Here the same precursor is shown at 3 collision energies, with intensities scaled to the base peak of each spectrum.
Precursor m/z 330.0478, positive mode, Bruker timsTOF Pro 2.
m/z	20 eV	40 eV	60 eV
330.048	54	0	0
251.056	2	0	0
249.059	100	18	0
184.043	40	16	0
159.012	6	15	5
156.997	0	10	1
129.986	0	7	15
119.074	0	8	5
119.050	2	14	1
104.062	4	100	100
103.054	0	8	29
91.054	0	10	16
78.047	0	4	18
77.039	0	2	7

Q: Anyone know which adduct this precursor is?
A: [M+H]+
Q: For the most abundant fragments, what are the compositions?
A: 249.059 C13H11ClFN2+, 184.043 C8H10NO2S+, 159.012 C6H5ClFN2+, 156.997 C6H3ClFN2+, 129.986 C5H2ClFN+, 103.054 C8H7+, 91.054 C7H7+
Q: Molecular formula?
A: C13H13ClFN3O2S
Q: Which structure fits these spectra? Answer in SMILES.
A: NS(=O)(=O)Cc1ccc(CNc2ncc(Cl)cc2F)cc1
